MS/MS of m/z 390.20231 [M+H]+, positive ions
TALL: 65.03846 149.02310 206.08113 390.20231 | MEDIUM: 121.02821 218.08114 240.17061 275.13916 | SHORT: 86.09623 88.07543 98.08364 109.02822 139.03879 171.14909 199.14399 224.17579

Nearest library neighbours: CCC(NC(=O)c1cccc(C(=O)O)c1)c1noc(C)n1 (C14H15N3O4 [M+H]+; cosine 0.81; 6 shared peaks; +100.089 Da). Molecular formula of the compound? C20H27N3O5. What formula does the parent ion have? C20H28N3O5+. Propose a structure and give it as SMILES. COCCN1CCC(N2CCCN(C(=O)c3ccc4c(c3)OCO4)CC2)C1=O. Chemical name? 3-[4-(2H-1,3-BENZODIOXOLE-5-CARBONYL)-1,4-DIAZEPAN-1-YL]-1-(2-METHOXYETHYL)PYRROLIDIN-2-ONE. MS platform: Orbitrap ID-X, MSn scans merged into one pseudo-MS2. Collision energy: merged NCE 20/30/40/60.
